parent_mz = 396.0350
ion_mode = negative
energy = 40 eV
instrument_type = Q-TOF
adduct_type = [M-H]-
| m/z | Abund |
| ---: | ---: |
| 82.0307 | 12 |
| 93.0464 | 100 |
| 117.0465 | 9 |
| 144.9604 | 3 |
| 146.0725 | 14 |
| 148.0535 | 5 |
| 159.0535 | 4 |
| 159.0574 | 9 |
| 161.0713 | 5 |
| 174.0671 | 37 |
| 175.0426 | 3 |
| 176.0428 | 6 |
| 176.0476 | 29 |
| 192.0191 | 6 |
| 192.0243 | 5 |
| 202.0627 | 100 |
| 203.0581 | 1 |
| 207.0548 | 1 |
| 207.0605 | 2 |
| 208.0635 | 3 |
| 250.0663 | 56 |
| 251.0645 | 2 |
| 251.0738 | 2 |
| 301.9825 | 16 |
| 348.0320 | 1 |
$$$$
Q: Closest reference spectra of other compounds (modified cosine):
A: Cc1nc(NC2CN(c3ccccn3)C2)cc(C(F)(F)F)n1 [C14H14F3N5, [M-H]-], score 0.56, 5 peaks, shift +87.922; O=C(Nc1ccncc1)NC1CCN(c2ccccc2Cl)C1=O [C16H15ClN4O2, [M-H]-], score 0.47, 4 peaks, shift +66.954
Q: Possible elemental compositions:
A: C17H17Cl2N3O2S (+1.1 ppm), C16H11N7O2S2 (+1.8 ppm), C13H17Cl2N3O7 (-5.2 ppm); 203 CHNOPSFCl formulas within 10 ppm
Q: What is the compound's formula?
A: C17H17Cl2N3O2S
Q: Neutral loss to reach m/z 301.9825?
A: C5H6N2
Q: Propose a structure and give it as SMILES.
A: C(CSC)C(NC(=O)c1ccc(Cl)cc1Cl)C(=O)Nc1cccnc1
Q: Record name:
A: 2-[(2,4-dichlorophenyl)formamido]-4-(methylsulfanyl)-N-(pyridin-3-yl)butanamide
